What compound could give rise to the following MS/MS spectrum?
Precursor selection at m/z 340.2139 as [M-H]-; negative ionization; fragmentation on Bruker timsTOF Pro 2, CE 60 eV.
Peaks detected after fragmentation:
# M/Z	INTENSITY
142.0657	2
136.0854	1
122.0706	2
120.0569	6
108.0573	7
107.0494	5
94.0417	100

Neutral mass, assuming [M-H]-: 340.2139 + 1.0073 = 341.2212 Da.
formula_candidates=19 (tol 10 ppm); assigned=C19H27N5O; error=-1.1 ppm; rdbe=9
Working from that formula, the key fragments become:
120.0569 C6H6N3-, loss of C13H20N2O
108.0573 C5H6N3-, loss of C14H20N2O
94.0417 C4H4N3-, loss of C15H22N2O
Identified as N,N-diethyl-2-phenyl-2-[4-(4H-1,2,4-triazol-3-yl)piperidin-1-yl]acetamide (C19H27N5O); SMILES: CCN(CC)C(=O)C(c1ccccc1)N1CCC(c2nnc[nH]2)CC1
